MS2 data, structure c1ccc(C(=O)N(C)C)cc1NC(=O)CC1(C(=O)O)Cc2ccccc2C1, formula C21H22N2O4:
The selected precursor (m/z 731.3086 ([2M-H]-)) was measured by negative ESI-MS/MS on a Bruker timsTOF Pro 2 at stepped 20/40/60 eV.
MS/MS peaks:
365.152,"100.0" "C21H21N2O4-" | 163.088,"9.0" "C9H11N2O-" |
201.056,"8.9" "C12H9O3-" | 321.161,"8.8" "C20H21N2O2-" |
347.140,"7.9" "C21H19N2O3-" | 183.045,"3.8" "C12H7O2-" |
157.066,"3.4" "C11H9O-"
Ion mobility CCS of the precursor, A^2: 267.4
